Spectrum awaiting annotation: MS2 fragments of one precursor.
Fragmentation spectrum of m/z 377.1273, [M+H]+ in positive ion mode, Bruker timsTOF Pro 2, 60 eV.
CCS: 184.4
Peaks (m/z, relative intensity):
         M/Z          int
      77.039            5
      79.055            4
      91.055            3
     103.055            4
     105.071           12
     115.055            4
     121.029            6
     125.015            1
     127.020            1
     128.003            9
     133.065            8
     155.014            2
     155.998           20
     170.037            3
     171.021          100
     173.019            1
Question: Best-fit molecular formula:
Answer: C19H21ClN2O4
Question: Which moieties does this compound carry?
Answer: amide, alcohol, methoxy, secondary amine, benzene ring, aryl chloride
Question: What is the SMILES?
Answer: O=C(N)COc1c(Cl)cc(CNC2c3ccccc3CC2O)cc1OC
